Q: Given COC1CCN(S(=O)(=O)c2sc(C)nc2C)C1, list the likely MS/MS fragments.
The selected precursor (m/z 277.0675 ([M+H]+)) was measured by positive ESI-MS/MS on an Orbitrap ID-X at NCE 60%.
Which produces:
42.0340 : 42 "C2H4N+" | 43.0418 : 3 "C2H5N+" | 44.9795 : 17 | 54.0339 : 15 "C3H4N+" | 58.9951 : 25 | 60.0029 : 3 | 68.0496 : 15 "C4H6N+" | 70.0653 : 22 "C4H8N+" | 70.9951 : 100 | 72.0030 : 56 | 73.0108 : 30 | 102.0917 : 3 "C5H12NO+" | 112.0220 : 12 "C5H6NS+" | 113.0297 : 82 "C5H7NS+" | 114.0376 : 52 "C5H8NS+" | 129.0248 : 4 "C5H7NOS+"
